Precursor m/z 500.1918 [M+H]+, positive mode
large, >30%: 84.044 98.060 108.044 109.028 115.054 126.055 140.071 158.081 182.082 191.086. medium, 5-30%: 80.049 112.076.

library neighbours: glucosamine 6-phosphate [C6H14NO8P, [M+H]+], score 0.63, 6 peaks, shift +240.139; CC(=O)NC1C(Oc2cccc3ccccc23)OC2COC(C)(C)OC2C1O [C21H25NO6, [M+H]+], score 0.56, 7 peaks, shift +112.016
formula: C26H29NO9
groups: lactone, amide, alcohol, methoxy, glycoside, benzene ring
smiles: COCC1OC(OC2OC(=O)C(C(O)c3ccccc3)=C2c2ccccc2)C(NC(C)=O)C(O)C1O
instrument: Orbitrap ID-X
collision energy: 60% (normalized)
